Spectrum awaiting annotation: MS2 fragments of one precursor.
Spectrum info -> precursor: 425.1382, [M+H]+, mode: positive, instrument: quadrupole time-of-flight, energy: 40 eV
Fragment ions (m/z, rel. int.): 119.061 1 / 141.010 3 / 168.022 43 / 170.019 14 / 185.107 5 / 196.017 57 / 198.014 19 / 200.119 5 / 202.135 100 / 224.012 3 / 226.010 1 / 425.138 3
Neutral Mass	424.1302
Precursor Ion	C22H22ClN4O3+
Formula	C22H21ClN4O3
Rdbe	14
Name	4-{2-[4-(1H-1,3-benzodiazol-2-yl)piperidin-1-yl]-2-oxoethyl}-6-chloro-3,4-dihydro-2H-1,4-benzoxazin-3-one
Smiles	O=C(CN1C(=O)COc2ccc(Cl)cc21)N1CCC(c2nc3ccccc3[nH]2)CC1
